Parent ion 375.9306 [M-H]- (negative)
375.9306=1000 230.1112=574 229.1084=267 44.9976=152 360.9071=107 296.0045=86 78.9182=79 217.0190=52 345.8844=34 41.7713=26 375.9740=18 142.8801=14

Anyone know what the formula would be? C12H12BrNO4S2
Interpreted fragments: 360.9071 C11H8BrNO4S2-, 296.0045 C12H10NO4S2-, 78.9182 Br-
Neutral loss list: CH3 (a methyl radical) to 360.9071, BrH (hydrogen bromide) to 296.0045
2D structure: COc1ccc(OC)c(NS(=O)(=O)c2ccc(Br)s2)c1
Which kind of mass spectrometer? Orbitrap ID-X
Energy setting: NCE 20%
